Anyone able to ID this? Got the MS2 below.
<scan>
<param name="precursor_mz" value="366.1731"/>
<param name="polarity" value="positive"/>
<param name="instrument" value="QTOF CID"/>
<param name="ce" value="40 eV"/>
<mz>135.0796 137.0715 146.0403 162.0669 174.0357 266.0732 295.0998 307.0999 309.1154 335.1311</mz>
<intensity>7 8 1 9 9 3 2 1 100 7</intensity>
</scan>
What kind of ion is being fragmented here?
[M+H]+
Candidate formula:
C20H20FN5O
Molecular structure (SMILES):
CN1CCN(c2ccc(NC(=O)c3cc(F)c4ncccc4c3)cn2)CC1
Library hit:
8-fluoro-N-[6-(4-methylpiperazin-1-yl)pyridin-3-yl]quinoline-6-carboxamide
